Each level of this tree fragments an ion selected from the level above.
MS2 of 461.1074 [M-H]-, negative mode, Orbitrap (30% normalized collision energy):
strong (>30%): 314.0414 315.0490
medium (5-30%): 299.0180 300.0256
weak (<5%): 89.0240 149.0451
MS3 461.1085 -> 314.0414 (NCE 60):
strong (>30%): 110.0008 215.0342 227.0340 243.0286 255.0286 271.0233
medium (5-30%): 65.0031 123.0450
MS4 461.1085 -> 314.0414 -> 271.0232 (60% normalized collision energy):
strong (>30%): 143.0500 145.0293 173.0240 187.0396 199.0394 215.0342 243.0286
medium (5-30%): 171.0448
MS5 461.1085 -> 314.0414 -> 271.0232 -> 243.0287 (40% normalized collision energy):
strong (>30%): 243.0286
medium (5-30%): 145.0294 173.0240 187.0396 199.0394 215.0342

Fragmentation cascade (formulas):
C22H21O11- -(C6H11O4)-> C16H10O7- -(C2H3O)-> C14H7O6- -(CO)-> C13H7O5-
formula: C22H22O11
smiles: COc1cc(O)c2c(=O)c(OC3OC(C)C(O)C(O)C3O)c(-c3ccc(O)cc3)oc2c1O
